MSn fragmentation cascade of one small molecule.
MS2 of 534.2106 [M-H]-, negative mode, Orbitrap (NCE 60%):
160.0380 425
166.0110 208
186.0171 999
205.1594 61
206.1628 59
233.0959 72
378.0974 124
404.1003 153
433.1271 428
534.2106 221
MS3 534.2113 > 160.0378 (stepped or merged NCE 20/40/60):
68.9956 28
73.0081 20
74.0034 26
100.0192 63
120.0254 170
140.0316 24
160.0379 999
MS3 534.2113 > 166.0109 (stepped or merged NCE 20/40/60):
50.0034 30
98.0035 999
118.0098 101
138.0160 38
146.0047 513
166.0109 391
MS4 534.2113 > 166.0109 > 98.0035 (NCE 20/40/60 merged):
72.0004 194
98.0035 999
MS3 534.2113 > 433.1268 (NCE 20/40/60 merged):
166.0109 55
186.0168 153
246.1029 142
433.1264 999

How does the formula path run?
C29H27F3N5O2- -(C22H22N4O2)-> C7H5F3N-
C29H27F3N5O2- -(C21H25FN4O)-> C8H2F2NO- -(CH2F2O)-> C7N-
1. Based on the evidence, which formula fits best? C29H28F3N5O2
2. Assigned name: AMG-47a
3. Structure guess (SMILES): Cc1ccc(C(=O)Nc2cccc(C(F)(F)F)c2)cc1-c1ccc2nc(NCCN3CCOCC3)ncc2c1
